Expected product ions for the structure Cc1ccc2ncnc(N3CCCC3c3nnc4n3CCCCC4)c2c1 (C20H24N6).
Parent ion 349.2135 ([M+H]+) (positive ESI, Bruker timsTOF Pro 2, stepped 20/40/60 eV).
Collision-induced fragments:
+++ (> 30 %):
190.134,212.119,349.214
++ (5–30 %):
134.072,135.079,138.103,143.061,148.087,172.088
+ (≤ 5 %):
95.061,157.065,160.088,164.119,198.103
Collision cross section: 187.6
